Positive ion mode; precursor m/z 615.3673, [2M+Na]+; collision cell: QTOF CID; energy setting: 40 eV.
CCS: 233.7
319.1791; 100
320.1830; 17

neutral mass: 296.1889
formula: C19H24N2O
